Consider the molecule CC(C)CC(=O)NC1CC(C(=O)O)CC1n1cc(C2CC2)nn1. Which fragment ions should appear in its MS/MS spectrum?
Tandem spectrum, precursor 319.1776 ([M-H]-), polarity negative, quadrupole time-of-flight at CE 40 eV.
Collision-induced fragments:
97.0769 = 4%
100.0762 = 89%
108.0562 = 100%
121.0766 = 5%
148.0997 = 4%
163.1238 = 73%
207.1133 = 18%
235.1188 = 8%
CCS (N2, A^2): 180.5
